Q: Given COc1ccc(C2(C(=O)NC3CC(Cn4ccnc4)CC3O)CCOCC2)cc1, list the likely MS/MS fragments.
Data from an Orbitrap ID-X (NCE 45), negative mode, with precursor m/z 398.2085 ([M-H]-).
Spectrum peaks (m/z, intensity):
**Large** 41.9981 [CNO-]	67.0297 [C3H3N2-]	175.0766 [C11H11O2-]
**Medium** 108.0213	138.0559 [C7H8NO2-]	176.0843 [C11H12O2-]	209.1410
